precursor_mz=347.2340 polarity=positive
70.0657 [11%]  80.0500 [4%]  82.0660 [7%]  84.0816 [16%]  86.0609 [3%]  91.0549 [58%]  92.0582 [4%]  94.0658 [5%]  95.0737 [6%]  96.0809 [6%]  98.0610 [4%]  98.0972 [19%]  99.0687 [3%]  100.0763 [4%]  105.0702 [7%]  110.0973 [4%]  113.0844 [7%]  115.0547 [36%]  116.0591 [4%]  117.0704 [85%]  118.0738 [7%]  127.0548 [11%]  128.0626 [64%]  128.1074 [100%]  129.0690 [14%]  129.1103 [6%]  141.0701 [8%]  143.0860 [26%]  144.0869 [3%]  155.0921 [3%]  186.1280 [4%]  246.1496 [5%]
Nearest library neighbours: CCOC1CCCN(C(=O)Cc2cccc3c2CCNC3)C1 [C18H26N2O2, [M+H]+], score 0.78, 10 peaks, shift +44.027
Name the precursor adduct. [M+H]+
Possible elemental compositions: C17H31FN2O4 (-0.2 ppm), C20H30N2O3 (+3.1 ppm), C18H32F2N2S (+3.7 ppm), C18H27FN6 (-4.0 ppm), C10H28F2N8O3 (+4.3 ppm); 19 CHNOPSFCl formulas within 10 ppm
Molecular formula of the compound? C20H30N2O3
Product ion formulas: 143.0860 C11H11+, 128.1074 C7H14NO+, 128.0626 C10H8+, 117.0704 C9H9+, 115.0547 C9H7+, 98.0972 C6H12N+, 91.0549 C7H7+, 84.0816 C5H10N+
Does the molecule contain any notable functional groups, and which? ester; methoxy; tertiary amine; benzene ring; piperidine; morpholine
Propose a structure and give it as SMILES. O(C)C(=O)C1CC(c2ccccc2)CN(CCN2CCOC(C)C2)C1
Molecule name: methyl 1-[2-(2-methylmorpholin-4-yl)ethyl]-5-phenylpiperidine-3-carboxylate
Instrument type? Bruker timsTOF Pro 2
Collision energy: 60 eV
Collision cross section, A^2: 183.2
